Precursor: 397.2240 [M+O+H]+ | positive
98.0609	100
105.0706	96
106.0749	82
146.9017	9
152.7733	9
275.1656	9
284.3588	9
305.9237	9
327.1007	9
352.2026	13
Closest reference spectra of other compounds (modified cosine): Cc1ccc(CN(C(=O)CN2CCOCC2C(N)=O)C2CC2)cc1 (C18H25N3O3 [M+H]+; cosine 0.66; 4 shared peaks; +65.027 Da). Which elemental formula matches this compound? C22H28N4O2. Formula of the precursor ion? C22H29N4O3+. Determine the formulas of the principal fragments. 352.2026 C21H26N3O2+; 105.0706 C8H9+; 98.0609 C5H8NO+. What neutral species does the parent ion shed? CH3NO (formamide (or NH3 + CO)) to 352.2026. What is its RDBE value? 11. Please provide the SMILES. COc1ccc(C2(C(=O)NC3CCCN(c4ncccn4)C3)CCCC2)cc1. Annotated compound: 1-(4-methoxyphenyl)-N-[1-(pyrimidin-2-yl)piperidin-3-yl]cyclopentane-1-carboxamide. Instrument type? Bruker timsTOF Pro 2. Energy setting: 40 eV. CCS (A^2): 195.8.
